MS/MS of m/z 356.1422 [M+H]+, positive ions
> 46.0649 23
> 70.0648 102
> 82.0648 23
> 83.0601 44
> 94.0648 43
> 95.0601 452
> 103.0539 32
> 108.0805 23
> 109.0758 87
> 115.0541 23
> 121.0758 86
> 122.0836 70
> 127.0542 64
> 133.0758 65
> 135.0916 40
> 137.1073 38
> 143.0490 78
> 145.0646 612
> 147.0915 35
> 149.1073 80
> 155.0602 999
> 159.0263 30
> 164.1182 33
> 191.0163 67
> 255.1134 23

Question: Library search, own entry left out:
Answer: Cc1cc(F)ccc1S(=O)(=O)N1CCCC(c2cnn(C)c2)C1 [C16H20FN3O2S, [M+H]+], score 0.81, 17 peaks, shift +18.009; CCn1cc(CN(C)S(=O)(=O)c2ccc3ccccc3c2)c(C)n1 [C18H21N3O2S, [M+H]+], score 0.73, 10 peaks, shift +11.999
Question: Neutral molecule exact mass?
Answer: 355.1354
Question: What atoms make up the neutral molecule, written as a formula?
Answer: C19H21N3O2S
Question: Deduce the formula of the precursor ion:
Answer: C19H22N3O2S+
Question: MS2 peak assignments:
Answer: 149.1073 C9H13N2+; 121.0758 C7H9N2+; 109.0758 C6H9N2+; 95.0601 C5H7N2+; 70.0648 C4H8N+
Question: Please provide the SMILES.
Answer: c12ccccc1cccc2S(=O)(=O)N1CCCC(c2cnn(C)c2)C1
Question: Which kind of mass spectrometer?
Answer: Orbitrap ID-X
Question: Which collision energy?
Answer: NCE 60%
